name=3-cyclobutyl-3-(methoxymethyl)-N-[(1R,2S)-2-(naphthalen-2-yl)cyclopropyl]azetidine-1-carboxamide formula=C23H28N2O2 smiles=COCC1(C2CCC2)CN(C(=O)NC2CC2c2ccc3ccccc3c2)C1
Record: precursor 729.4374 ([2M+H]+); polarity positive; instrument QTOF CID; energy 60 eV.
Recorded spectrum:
large, above 30% of base peak: 79.055 [C6H7+] / 107.086 [C8H11+] / 167.086 [C13H11+] / 182.119 [C10H16NO2+]
medium, 5-30%: 77.039 [C6H5+] / 81.071 [C6H9+] / 91.055 [C7H7+] / 93.071 [C7H9+] / 95.086 [C7H11+] / 105.071 [C8H9+] / 121.065 [C8H9O+] / 122.097 [C8H12N+] / 141.070 [C11H9+] / 150.093 [C9H12NO+] / 152.108 [C9H14NO+] / 156.140 [C9H18NO+] / 199.145 [C10H19N2O2+] / 365.224 [C23H29N2O2+]
small, below 5%: 108.046 [C6H6NO+] / 124.112 [C8H14N+]
